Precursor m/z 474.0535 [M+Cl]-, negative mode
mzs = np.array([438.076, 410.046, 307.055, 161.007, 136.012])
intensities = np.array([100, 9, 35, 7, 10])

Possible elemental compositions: C21H17N3O6S (+0.7 ppm), C13H21N5O8S2 (+2.2 ppm), C17H24F2NO4PS2 (-2.6 ppm), C22H18NO7P (+4.6 ppm); 137 CHNOPSFCl formulas within 5 ppm. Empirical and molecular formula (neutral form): C21H17N3O6S. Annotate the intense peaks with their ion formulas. 438.076 C21H16N3O6S-; 410.046 C19H12N3O6S-; 307.055 C17H11N2O2S-. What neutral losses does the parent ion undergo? ClH (hydrogen chloride) to 438.076. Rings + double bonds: 15. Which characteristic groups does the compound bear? lactam; aniline nitrogen; sulfonamide; benzene ring; pyridine. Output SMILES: CN1C(=O)c2cc(S(=O)(=O)Nc3ccc4c(c3)OCCO4)ccc2Oc2cccnc21. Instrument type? Orbitrap ID-X. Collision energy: NCE 30%.
